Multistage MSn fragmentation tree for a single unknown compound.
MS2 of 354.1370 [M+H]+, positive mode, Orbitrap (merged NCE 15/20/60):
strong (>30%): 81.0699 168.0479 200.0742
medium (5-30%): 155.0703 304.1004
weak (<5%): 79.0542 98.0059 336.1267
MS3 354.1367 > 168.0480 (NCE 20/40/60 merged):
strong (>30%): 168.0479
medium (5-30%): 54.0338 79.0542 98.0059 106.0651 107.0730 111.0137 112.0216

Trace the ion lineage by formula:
C17H24NO5S+ -(C9H14O4)-> C8H10NOS+
Give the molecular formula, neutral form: C17H23NO5S. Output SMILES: CCCc1cc(C(=O)OC)c(NC(=O)C2CCCCC2C(=O)O)s1.
